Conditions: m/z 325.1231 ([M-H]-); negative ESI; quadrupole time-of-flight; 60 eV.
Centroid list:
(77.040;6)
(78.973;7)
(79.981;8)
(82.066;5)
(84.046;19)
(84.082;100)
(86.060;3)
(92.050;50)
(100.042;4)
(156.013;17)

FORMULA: C15H22N2O4S
SMILES: O=S(=O)(NCCC(=O)N1CCOCCC1C)c1ccccc1
